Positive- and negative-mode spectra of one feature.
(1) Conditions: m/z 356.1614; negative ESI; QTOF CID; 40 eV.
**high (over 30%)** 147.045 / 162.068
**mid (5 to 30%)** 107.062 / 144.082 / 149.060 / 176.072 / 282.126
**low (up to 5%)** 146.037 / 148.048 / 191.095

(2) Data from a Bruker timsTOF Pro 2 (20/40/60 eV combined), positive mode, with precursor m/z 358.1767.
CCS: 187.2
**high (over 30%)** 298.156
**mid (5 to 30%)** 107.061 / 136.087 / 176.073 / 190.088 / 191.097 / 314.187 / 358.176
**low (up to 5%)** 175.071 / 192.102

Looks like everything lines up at 357.1687 from 356.1614 as [M-H]-; 357.1694 from 358.1767 as [M+H]+ neutral.
Which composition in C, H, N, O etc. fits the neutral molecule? C19H23N3O4. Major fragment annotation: from the [M+H]+ precursor, 298.156 C17H20N3O2+; 190.088 C11H12NO2+; 176.073 C10H10NO2+; 136.087 C7H10N3+; 107.061 C6H7N2+. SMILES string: COc1cc2c(cc1OC)C(CC(=O)O)N(Cc1nccnc1C)CC2.
